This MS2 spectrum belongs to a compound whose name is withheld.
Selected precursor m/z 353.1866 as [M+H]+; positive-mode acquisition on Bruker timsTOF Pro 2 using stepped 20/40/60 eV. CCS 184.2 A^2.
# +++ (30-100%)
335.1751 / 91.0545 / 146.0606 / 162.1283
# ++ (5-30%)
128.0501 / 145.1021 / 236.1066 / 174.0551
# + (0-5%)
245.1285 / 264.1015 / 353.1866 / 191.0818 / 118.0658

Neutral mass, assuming [M+H]+: 353.1866 - 1.0073 = 352.1793 Da.
Exam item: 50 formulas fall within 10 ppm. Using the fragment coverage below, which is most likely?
C21H24N2O3 +1.8 ppm, 100%
C15H25N6O2P +4.7 ppm, 100%
C14H21FN8O2 +6.2 ppm, 100%
Candidate C21H24N2O3 preferred (+1.8 ppm, RDBE 11); candidates such as C15H25N6O2P achieve the same coverage only with more heteroatom kinds.
MS2 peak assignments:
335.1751 C21H23N2O2+, loss of water (H2O)
236.1066 C16H14NO+, loss of C5H11NO2
162.1283 C11H16N+, loss of C10H9NO3
146.0606 C9H8NO+, loss of C12H17NO2
145.1021 C11H13+, loss of C10H12N2O3
128.0501 C9H6N+, loss of C12H19NO3
91.0545 C7H7+, loss of C14H18N2O3; benzyl/tropylium
Substructures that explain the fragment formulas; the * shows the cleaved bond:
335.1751 *C(C)(C)CN(Cc1ccccc1)C(=O)CC1C(=O)Nc2ccccc21
162.1283 *N(Cc1ccccc1)CC(*)(C)C
146.0606 *CC1C(=O)Nc2ccccc21
91.0545 *Cc1ccccc1
Compound: OC(C)(C)CN(Cc1ccccc1)C(=O)CC1C(=O)Nc2ccccc21; Formula: C21H24N2O3
